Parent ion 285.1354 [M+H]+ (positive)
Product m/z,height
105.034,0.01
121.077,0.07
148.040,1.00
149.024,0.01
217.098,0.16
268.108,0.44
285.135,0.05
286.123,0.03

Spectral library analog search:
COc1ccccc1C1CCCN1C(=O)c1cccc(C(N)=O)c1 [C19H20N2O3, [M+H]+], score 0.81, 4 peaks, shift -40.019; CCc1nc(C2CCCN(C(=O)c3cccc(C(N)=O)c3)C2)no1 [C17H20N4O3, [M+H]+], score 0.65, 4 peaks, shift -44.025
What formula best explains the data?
C15H16N4O2
Fragment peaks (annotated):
268.108 C15H14N3O2+, 217.098 C12H13N2O2+, 148.040 C8H6NO2+
Best-matching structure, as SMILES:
NC(=O)c1ccc(C(=O)N2CCCC2c2cn[nH]c2)cc1
Instrument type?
Bruker timsTOF Pro 2
Collision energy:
20 eV
CCS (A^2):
167.3
